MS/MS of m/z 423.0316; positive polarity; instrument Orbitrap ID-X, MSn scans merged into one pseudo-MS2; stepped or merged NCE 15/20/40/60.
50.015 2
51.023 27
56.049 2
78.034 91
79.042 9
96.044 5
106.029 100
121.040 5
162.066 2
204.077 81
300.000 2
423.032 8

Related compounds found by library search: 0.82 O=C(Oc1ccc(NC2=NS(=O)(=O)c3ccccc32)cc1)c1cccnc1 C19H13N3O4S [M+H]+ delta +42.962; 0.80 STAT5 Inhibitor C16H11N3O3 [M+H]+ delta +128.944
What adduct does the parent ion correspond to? [M+H]+
Which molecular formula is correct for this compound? C16H15IN4O2
Which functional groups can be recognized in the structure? amide, benzene ring, pyridine
What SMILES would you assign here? CC(CC(=O)Nc1ccc(I)cc1)=NNC(=O)c1cccnc1
